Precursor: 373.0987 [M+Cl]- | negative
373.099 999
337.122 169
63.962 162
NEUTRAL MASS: 338.1300
FORMULA: C16H22N2O4S
FRAGMENTS: 337.122 C16H21N2O4S-; 63.962 O2S-
SMILES: O=S(=O)(CC(C)C)C1CN(C(=O)CNC(=O)c2ccccc2)C1
INSTRUMENT: Orbitrap ID-X
COLLISION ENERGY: stepped or merged NCE 15/20/60
